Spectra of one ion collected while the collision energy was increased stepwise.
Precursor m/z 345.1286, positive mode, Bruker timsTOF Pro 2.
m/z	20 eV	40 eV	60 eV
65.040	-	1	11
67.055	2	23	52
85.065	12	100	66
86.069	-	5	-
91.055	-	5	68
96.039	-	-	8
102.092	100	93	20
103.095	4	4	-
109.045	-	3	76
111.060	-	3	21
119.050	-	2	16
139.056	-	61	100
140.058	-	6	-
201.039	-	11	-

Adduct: [M+H]+
Fragments: 201.039 C9H10FO2S+; 109.045 C7H6F+; 102.092 C5H12NO+; 91.055 C7H7+; 85.065 C5H9O+; 67.055 C5H7+
Formula: C15H21FN2O4S
Smiles: CC(NC(=O)NC1CCOCC1)c1ccc(S(C)(=O)=O)c(F)c1
